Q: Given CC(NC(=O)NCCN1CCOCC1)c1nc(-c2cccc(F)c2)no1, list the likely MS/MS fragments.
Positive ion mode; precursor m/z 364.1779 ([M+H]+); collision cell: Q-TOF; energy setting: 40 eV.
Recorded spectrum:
277.1099 71 C13H14FN4O2+
206.0727 25 C10H9FN3O+
163.0310 24 C8H4FN2O+
157.0979 350 C7H13N2O2+
141.0669 21
131.1184 51 C6H15N2O+
114.0919 529 C6H12NO+
113.0716 999 C5H9N2O+
70.0296 38 C3H4NO+
